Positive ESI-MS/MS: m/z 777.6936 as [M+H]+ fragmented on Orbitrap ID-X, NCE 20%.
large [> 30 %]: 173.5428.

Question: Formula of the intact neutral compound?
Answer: C15H11I4NO4
